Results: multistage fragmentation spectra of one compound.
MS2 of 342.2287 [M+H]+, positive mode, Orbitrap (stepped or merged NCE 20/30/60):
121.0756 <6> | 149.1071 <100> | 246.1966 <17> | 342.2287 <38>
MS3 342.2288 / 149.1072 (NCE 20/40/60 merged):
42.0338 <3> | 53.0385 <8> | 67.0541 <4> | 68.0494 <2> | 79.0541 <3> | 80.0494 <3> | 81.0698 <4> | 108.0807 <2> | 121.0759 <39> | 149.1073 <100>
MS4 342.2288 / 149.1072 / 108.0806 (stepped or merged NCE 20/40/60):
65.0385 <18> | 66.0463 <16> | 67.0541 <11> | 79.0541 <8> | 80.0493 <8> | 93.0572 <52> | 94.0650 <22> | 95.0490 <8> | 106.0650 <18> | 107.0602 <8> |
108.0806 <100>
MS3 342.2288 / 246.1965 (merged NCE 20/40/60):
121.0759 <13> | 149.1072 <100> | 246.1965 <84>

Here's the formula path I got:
C19H28N5O+, minus C10H15N3O gives C9H13N2+, minus C2H3N gives C7H10N+
C19H28N5O+, minus C4H4N2O gives C15H24N3+
formula: C19H27N5O
name: 2-methyl-3-({4-[(pyrazin-2-yloxy)methyl]piperidin-1-yl}methyl)-4,5,6,7-tetrahydro-2H-indazole
smiles: Cn1nc2c(c1CN1CCC(COc3cnccn3)CC1)CCCC2
